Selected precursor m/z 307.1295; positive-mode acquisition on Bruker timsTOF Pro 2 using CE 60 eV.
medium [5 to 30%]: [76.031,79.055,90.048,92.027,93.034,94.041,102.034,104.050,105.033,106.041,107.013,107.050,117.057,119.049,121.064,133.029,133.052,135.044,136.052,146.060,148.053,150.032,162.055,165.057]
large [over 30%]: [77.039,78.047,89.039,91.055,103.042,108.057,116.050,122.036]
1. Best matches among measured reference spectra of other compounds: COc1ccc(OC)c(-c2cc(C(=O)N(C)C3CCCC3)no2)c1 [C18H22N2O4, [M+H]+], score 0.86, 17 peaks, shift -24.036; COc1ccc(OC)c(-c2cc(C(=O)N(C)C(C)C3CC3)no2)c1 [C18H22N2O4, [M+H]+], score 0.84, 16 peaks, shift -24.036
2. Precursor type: [M+H]+
3. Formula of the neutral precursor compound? C15H18N2O5
4. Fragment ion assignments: 108.057 C7H8O+; 91.055 C7H7+; 89.039 C7H5+
5. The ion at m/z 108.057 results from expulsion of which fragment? C8H11N2O4
6. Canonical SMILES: COc1ccc(OC)c(-c2cc(C(=O)NCC(C)O)no2)c1
